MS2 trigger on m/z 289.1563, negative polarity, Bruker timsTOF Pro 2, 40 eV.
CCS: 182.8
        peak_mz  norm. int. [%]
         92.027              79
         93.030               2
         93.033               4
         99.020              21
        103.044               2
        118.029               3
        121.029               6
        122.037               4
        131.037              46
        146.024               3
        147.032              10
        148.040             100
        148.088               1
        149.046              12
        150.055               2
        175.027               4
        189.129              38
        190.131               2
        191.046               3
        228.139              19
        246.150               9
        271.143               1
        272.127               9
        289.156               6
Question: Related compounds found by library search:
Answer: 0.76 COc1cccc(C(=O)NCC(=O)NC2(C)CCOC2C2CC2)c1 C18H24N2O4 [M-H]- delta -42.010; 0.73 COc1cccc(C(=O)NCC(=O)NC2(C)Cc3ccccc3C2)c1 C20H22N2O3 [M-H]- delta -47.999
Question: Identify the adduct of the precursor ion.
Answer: [M-H]-
Question: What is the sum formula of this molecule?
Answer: C16H22N2O3
Question: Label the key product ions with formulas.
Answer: 189.129 C13H17O-, 148.040 C8H6NO2-, 131.037 C8H5NO-, 99.020 C3H3N2O2-, 92.027 C6H4O-
Question: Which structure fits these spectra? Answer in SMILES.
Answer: NC(=O)CNC(=O)c1cccc(OCC2CCCCC2)c1
Question: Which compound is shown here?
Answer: 2-{[3-(cyclohexylmethoxy)phenyl]formamido}acetamide
